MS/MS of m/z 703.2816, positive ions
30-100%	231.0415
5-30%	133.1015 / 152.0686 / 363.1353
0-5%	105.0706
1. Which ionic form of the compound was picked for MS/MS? [2M+Na]+
2. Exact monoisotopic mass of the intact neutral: 340.1457
3. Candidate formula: C16H24N2O4S
4. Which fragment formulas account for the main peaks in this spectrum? 152.0686 C6H11NNaO2+, 133.1015 C10H13+
5. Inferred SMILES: C1CN(S(=O)(=O)NC(C)(C)c2cccc(C)c2)CCC1C(=O)O
6. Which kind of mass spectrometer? Bruker timsTOF Pro 2
7. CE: 60 eV
8. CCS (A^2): 251.0
